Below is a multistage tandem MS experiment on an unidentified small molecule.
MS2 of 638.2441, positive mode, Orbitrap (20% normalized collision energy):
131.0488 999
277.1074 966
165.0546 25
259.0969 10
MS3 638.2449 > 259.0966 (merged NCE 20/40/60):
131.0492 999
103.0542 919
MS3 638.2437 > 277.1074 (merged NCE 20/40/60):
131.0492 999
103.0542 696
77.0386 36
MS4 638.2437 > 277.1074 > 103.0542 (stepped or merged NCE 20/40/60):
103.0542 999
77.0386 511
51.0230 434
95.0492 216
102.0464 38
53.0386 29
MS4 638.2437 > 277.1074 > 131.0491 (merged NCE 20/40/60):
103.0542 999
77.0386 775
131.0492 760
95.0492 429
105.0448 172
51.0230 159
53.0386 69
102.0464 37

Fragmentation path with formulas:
C30H40NO14+ -(C15H25NO10)-> C15H15O4+
C30H40NO14+ -(C15H23NO9)-> C15H17O5+ -(C7H10O5)-> C8H7+
C30H40NO14+ -(C15H23NO9)-> C15H17O5+ -(C6H10O4)-> C9H7O+
Adduct	[M+NH4]+
Formula	C30H36O14
Class	Terpene glycosides
Smiles	CC1=CC(=O)C2(OC3OC(C)C(O)C(OC(=O)C=Cc4ccccc4)C3O)C=COC(OC3OC(CO)C(O)C(O)C3O)C12
